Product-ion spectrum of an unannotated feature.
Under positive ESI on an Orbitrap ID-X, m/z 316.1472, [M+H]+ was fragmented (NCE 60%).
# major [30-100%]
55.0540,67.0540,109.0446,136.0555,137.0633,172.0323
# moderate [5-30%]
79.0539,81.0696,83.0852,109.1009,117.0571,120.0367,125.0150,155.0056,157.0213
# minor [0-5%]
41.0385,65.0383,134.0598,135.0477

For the [M+H]+ case the neutral comes to 316.1472 - 1.0073 = 315.1399 Da.
Mass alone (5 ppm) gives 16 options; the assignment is C16H23ClFNO2, error -0.7 ppm, RDBE 5.
Observed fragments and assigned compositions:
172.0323 C8H8ClFN+, loss of C8H16O2
137.0633 C8H8FN+, loss of C8H16ClO2
136.0555 C8H7FN+, loss of C8H17ClO2
109.0446 C7H6F+, loss of C9H18ClNO2; fluorobenzyl
81.0696 C6H9+, loss of C10H15ClFNO2
67.0540 C5H7+, loss of C11H17ClFNO2
55.0540 C4H7+, loss of C12H17ClFNO2
Fragment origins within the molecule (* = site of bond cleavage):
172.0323 *NCC(*)c1ccc(F)cc1Cl
81.0696 *C1CCCCC1
67.0540 *CCCCC*
Conclusion: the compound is C1(C(CO)NCC(O)c2ccc(F)cc2Cl)CCCCC1, formula C16H23ClFNO2.
Caveat: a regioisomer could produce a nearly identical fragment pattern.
